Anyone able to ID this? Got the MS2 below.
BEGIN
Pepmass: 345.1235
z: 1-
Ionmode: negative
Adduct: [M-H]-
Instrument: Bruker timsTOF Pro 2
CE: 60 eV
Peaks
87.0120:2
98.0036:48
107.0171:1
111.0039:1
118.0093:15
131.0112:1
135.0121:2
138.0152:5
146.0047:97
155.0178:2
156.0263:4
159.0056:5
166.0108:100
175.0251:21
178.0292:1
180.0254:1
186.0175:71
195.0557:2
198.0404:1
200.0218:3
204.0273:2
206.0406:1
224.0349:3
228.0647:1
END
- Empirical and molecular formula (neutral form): C16H18F4N2O2
- Assigned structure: CC(C)C(=O)N1CCCC1C(=O)Nc1cc(C(F)(F)F)ccc1F
- What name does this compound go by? N-[2-fluoro-5-(trifluoromethyl)phenyl]-1-(2-methylpropanoyl)pyrrolidine-2-carboxamide
